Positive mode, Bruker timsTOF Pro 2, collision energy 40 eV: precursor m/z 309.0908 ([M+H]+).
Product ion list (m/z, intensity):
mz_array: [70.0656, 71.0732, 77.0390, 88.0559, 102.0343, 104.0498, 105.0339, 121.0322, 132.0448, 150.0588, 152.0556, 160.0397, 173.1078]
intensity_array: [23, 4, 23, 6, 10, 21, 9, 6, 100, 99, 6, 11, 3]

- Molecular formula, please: C14H16N2O4S
- What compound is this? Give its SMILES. CS(=O)(=O)C1CCN(C(=O)Cc2noc3ccccc23)C1
